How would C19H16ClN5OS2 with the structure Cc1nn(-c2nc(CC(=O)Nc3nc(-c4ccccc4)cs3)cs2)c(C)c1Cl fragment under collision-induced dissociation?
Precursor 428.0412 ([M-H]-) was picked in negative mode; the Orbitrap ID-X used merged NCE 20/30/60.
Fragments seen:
# +++ > 30 %
129.022 [C5H6ClN2-]; 175.033 [C9H7N2S-]; 252.000 [C10H7ClN3OS-]; 298.011 [C14H8N3OS2-]; 428.040 [C19H15ClN5OS2-]
# ++ 5–30 %
57.975; 68.980 [C3HS-]; 70.996; 71.991
# + ≤ 5 %
96.975; 133.011; 211.032; 226.021 [C9H9ClN3S-]
